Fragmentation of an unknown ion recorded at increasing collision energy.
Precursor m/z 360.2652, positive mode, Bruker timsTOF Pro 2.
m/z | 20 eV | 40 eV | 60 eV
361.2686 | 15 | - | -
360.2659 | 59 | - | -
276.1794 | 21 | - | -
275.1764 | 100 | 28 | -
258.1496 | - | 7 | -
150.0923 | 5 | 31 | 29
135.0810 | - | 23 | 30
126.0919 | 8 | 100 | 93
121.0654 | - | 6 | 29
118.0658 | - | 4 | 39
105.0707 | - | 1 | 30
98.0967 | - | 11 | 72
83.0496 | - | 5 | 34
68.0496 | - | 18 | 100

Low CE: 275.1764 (C16H23N2O2+) most intense. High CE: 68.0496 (C4H6N+) most intense.
{"adduct": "[M+H]+", "fragments": "275.1764 C16H23N2O2+; 150.0923 C9H12NO+; 135.0810 C9H11O+; 126.0919 C7H12NO+; 121.0654 C8H9O+; 118.0658 C8H8N+; 105.0707 C8H9+; 98.0967 C6H12N+", "formula": "C21H33N3O2", "smiles": "COc1ccccc1C(CNC(=O)C(C)C1CCNC1)N1CCCCC1"}
